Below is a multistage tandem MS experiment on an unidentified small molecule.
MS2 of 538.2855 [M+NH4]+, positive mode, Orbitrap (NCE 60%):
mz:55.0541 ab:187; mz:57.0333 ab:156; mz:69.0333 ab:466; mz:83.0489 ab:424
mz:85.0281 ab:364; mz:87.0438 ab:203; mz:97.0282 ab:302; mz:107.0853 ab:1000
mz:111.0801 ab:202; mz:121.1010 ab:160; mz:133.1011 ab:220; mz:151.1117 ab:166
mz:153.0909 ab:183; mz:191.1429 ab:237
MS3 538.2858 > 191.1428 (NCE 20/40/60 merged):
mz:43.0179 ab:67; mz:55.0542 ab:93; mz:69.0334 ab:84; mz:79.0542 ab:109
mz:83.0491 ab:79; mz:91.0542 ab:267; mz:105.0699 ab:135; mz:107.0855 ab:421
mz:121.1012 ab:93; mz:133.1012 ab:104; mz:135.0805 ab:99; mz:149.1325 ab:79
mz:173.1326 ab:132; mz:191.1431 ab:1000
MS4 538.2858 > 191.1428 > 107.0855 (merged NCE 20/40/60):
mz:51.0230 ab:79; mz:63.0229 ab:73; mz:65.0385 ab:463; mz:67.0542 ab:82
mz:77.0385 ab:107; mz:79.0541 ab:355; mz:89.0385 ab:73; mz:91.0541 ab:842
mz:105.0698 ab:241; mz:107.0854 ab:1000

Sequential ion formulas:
C24H44NO12+ -(C11H25NO11)-> C13H19O+ -(C5H8O)-> C8H11+
FORMULA: C24H40O12
NP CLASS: Terpenoids; Apocarotenoids; Megastigmanes
SMILES: CC(C=CC1(O)C(C)CC(=O)CC1(C)C)OC1OC(COC2OCC(O)C(O)C2O)C(O)C(O)C1O
